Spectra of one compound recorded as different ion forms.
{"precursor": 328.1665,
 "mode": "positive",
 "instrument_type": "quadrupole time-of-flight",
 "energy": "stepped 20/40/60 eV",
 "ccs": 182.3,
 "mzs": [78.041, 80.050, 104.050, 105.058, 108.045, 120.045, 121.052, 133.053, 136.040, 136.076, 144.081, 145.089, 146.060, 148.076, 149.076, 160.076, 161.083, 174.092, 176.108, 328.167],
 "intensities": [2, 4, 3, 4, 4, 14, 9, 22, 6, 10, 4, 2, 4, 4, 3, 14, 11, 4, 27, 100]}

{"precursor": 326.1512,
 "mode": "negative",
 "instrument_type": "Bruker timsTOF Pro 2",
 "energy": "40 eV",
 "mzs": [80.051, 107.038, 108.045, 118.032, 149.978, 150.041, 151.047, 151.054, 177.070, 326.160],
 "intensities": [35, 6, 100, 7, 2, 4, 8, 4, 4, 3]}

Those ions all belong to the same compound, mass 327.1592 from 328.1665 as [M+H]+, 327.1585 from 326.1512 as [M-H]-.
formula	C18H21N3O3
fragments	from the [M-H]- precursor, 108.045 C6H6NO-; 107.038 C6H5NO-; 80.051 C5H6N-
smiles	COc1ccccc1N1CCC(NC(=O)c2ccn(C)c(=O)c2)C1
name	N-[1-(2-methoxyphenyl)pyrrolidin-3-yl]-1-methyl-2-oxo-1,2-dihydropyridine-4-carboxamide
